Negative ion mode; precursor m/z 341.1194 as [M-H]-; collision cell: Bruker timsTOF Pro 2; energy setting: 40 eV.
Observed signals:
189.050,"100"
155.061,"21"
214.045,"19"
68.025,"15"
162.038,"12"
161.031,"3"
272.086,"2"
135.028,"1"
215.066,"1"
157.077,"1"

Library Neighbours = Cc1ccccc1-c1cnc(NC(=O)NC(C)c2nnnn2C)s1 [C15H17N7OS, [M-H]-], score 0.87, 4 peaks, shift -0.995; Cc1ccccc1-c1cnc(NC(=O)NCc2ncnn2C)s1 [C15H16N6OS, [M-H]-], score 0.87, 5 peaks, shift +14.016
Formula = C16H18N6OS
Fragments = 214.045 C11H8N3S-; 189.050 C10H9N2S-; 162.038 C9H8NS-; 68.025 C2H2N3-
Groups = urea; benzene ring; thiazole
Smiles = Cc1ccccc1-c1cnc(NC(=O)NC(C)Cn2cncn2)s1
